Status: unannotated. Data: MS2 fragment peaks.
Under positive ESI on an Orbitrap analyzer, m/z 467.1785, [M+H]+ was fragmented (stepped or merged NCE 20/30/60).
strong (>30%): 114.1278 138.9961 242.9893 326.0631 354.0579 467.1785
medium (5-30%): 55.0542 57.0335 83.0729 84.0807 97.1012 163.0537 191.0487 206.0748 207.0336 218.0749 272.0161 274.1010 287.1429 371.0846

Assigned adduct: [M+H]+. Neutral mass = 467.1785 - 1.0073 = 466.1712 Da.
Only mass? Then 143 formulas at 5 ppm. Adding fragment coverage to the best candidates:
C19H30ClF2N4O3P 0.0 ppm, 98%
C21H27F5N2O2S -0.3 ppm, 100%
C19H24F2N8O2S +0.3 ppm, 100%
C21H30N4O4S2 +0.8 ppm, 100%
C18H26ClF3N6O3 +1.1 ppm, 100%
Fragment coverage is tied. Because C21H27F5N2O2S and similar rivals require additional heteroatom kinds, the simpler C21H30N4O4S2 is chosen (+0.8 ppm; RDBE 9).
What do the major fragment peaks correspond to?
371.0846 C14H19N4O4S2+, loss of C7H12
354.0579 C14H16N3O4S2+, loss of C7H15N
242.9893 C8H7N2O3S2+, loss of C13H24N2O
191.0487 C6H11N2O3S+, loss of C15H20N2OS
163.0537 C5H11N2O2S+, loss of C16H20N2O2S
114.1278 C7H16N+, loss of C14H15N3O4S2
97.1012 C7H13+, loss of C14H18N4O4S2
57.0335 C3H5O+, loss of C18H26N4O3S2
55.0542 C4H7+, loss of C17H24N4O4S2
Fragments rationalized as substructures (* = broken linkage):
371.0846 *NC(=O)C1CCCN(S(=O)(=O)c2cc(-c3noc(CC)n3)cs2)C1
354.0579 *C(=O)C1CCCN(S(=O)(=O)c2cc(-c3noc(CC)n3)cs2)C1
242.9893 *S(=O)(=O)c1cc(-c2noc(CC)n2)cs1
191.0487 *NC(=O)C1CCCN(S(*)(=O)=O)C1
Which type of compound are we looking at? Organoheterocyclic compounds > Piperidines > Piperidinecarboxylic acids and derivatives
It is 1-{[4-(5-ETHYL-1,2,4-OXADIAZOL-3-YL)THIOPHEN-2-YL]SULFONYL}-N-(4-METHYLCYCLOHEXYL)PIPERIDINE-3-CARBOXAMIDE, C21H30N4O4S2; SMILES string CCc1nc(-c2csc(S(=O)(=O)N3CCCC(C(=O)NC4CCC(C)CC4)C3)c2)no1.
